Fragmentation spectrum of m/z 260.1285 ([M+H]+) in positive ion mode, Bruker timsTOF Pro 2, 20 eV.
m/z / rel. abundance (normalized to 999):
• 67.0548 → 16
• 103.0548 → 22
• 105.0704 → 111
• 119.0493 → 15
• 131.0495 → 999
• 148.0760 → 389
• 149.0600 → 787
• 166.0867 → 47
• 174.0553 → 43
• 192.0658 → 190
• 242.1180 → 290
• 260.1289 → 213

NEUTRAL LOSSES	H2O (water) to 242.1180
FORMULA	C15H17NO3
GROUPS	carboxylic acid, amide, benzene ring
SMILES	O=C(O)c1ccc(CCNC(=O)C2CC=CC2)cc1
NAME	4-{2-[(cyclopent-3-en-1-yl)formamido]ethyl}benzoic acid
